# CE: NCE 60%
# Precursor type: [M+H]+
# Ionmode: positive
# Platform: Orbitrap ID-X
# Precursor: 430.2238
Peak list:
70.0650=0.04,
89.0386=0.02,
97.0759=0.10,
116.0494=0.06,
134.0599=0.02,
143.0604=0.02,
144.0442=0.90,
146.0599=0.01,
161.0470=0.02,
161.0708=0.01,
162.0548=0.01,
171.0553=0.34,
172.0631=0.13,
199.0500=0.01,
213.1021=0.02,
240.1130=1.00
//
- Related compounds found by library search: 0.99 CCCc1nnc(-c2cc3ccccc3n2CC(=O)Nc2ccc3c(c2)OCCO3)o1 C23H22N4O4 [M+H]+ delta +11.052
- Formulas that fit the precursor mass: C25H27N5O2 (+0.1 ppm), C25H35NOS2 (+1.2 ppm), C23H32N3O3P (-3.7 ppm); 47 CHNOPSFCl formulas within 5 ppm
- So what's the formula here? C25H27N5O2
- MS2 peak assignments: 240.1130 C14H14N3O+; 172.0631 C10H8N2O+; 171.0553 C10H7N2O+; 144.0442 C9H6NO+; 116.0494 C8H6N+; 97.0759 C5H9N2+; 70.0650 C4H8N+
- What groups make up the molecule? amide; aniline nitrogen; benzene ring; indole; piperazine
- Structure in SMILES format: CCCc1nnc(-c2cc3ccccc3n2CC(=O)N2CCN(c3ccccc3)CC2)o1
